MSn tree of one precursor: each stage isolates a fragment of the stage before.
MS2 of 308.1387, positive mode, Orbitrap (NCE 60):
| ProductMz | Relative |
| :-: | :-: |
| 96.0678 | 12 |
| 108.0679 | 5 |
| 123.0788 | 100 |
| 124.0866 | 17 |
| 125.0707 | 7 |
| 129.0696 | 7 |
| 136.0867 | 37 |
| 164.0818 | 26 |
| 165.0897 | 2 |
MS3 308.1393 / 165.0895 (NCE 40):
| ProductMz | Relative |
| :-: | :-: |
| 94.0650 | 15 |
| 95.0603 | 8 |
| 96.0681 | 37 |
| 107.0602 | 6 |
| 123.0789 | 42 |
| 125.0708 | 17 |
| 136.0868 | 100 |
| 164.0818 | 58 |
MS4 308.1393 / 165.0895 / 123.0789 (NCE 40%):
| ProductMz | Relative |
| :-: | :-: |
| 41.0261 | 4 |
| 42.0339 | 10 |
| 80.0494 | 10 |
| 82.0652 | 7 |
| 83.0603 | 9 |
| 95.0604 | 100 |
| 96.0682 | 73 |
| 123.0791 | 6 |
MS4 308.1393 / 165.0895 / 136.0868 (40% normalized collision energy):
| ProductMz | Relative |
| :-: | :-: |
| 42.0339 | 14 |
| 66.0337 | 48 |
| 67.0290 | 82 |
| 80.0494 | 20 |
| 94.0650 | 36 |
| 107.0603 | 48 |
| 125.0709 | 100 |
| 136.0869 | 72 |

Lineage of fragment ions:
C18H18N3O2+, minus C10H7O gives C8H11N3O+, minus C2H2O gives C6H9N3+
C18H18N3O2+, minus C10H7O gives C8H11N3O+, minus CHO gives C7H10N3+
Adduct	[M+H]+
Formula	C18H17N3O2
Name	N-(4,6-dimethyl-2-pyrimidinyl)-2-(2-naphthyloxy)acetamide
Smiles	Cc1cc(C)nc(NC(=O)COc2ccc3ccccc3c2)n1
